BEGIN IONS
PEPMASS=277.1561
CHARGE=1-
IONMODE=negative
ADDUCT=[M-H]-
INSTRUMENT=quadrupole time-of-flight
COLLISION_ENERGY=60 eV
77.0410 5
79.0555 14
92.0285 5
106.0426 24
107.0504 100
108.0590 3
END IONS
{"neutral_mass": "278.1630", "formula": "C15H22N2O3", "smiles": "c1c(O)cccc1CC(=O)NCCCN1CCOCC1"}
